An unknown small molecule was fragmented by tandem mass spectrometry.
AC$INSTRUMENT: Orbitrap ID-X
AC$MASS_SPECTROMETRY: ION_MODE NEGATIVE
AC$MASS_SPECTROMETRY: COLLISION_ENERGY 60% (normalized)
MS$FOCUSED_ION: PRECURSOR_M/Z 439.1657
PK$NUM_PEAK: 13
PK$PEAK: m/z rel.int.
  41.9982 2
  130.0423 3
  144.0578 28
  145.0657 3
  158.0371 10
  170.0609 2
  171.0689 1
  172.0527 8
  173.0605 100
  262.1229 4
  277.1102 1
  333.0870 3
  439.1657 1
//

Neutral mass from [M-H]-: 439.1657 + 1.0073 = 440.1730 Da.
Neutral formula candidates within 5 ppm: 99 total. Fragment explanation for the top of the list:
C22H25ClN6O2 +0.5 ppm, 100%
C17H22F2N8O4 -0.5 ppm, 100%
C21H25N6O3P +0.9 ppm, 100%
C27H24N2O4 -1.4 ppm, 100%
Equal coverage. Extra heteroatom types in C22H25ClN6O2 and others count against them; C27H24N2O4 stands (-1.4 ppm, RDBE 17).
Explaining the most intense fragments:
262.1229 C18H16NO-, loss of C9H7NO3
173.0605 C11H9O2-, loss of C16H14N2O2
172.0527 C11H8O2-, loss of C16H15N2O2
158.0371 C10H6O2-, loss of C17H17N2O2
144.0578 C10H8O-, loss of C17H15N2O3
Assign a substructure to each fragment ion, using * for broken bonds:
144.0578 *C(*)=Cc1c(C)cc(O)cc1C
The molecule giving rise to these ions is Cc1cc(O)cc(C)c1C=C1C(=O)N(Cc2ccccc2)C(=O)N(Cc2ccccc2)C1=O (C27H24N2O4).
